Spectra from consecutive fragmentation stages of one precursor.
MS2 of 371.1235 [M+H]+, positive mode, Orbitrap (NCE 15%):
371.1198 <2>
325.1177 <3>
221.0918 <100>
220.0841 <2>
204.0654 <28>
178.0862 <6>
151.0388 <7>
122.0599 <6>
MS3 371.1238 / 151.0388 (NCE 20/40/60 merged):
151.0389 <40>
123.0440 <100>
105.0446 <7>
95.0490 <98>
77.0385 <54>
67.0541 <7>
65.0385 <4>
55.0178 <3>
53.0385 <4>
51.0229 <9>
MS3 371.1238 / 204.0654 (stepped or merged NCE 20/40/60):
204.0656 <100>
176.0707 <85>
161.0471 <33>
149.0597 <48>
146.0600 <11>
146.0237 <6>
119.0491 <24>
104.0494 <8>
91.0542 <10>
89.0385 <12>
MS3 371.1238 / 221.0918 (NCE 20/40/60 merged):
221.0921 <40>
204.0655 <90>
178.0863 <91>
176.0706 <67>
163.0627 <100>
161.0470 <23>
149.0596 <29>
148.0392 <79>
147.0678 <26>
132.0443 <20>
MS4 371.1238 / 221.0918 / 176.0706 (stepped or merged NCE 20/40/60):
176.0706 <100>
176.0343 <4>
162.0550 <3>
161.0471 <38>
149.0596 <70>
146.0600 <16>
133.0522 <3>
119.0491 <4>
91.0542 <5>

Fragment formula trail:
C19H19N2O6+, minus C11H12N2O3 gives C8H7O3+
C19H19N2O6+, minus C8H9NO3 gives C11H10NO3+
C19H19N2O6+, minus C8H6O3 gives C11H13N2O3+, minus CH3NO gives C10H10NO2+
- Composition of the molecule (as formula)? C19H18N2O6
- What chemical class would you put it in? Carboxylic acids and derivatives
- Tentative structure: COc1ccc(OC)c2[nH]c(C(=O)NC(C(=O)O)c3ccc(O)cc3)cc12
